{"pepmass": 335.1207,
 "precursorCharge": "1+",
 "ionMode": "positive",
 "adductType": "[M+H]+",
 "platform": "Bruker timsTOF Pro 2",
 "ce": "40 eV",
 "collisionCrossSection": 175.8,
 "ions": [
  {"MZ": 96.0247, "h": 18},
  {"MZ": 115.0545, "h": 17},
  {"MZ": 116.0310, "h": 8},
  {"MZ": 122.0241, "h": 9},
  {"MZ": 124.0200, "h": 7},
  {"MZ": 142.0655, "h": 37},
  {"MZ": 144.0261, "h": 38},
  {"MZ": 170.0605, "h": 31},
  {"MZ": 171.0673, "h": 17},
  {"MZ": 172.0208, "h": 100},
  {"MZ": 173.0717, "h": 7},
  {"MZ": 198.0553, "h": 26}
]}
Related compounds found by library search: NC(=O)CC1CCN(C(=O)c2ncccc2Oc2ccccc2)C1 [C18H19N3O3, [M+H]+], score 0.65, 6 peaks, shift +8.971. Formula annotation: C17H16F2N2O3. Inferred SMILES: FC(F)Oc1cc(C(=O)N2CCC(Oc3ccccc3)C2)ccn1.
